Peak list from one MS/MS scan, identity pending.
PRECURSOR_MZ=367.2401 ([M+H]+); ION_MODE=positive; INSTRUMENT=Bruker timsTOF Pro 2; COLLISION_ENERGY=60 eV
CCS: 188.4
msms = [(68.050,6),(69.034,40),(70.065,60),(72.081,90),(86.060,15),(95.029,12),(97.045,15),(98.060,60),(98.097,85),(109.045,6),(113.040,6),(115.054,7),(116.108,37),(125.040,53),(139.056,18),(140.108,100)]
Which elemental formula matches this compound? C20H31FN2O3
Suggested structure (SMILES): C(CCOc1ccccc1F)C(=O)NCC(C)(C)N1CC(C)OC(C)C1
